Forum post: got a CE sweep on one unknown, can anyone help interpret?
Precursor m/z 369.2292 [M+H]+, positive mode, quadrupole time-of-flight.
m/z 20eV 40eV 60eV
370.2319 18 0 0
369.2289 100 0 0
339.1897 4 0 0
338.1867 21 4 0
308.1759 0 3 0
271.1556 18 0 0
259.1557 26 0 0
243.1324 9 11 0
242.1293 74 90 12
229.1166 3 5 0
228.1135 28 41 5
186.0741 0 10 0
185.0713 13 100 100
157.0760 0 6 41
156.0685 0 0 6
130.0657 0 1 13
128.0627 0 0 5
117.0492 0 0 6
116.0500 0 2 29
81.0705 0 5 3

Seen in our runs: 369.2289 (C21H29N4O2+) tops the low-energy scan, 185.0713 (C11H9N2O+) tops the high-energy scan.
FORMULA	C21H28N4O2
SMILES	c1cc(C(=O)N2CCN(C)C3(CCOCC3)CC2)ccc1-n1ccc(C)n1
